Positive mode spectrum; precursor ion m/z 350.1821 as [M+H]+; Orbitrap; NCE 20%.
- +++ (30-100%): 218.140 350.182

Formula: C16H23N5O4
Class: Nucleosides, nucleotides, and analogues / Purine nucleosides
Smiles: OCC1OC(n2cnc3c(NC4CCCCC4)ncnc32)C(O)C1O
Name: N6-Cyclohexyladenosine
